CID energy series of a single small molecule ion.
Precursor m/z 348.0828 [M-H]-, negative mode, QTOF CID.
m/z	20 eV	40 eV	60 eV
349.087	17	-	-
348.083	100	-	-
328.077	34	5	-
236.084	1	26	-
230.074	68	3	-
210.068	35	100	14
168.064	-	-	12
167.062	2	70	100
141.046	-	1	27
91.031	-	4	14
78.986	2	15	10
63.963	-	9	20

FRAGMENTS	328.077 C16H14N3O3S-; 230.074 C12H9FN3O-; 210.068 C12H8N3O-; 141.046 C9H5N2-; 91.031 C5H3N2-; 78.986 CH3O2S-; 63.963 O2S-
FORMULA	C16H16FN3O3S
SMILES	O=C(NC1CCS(=O)(=O)C1)c1cccnc1Nc1ccccc1F
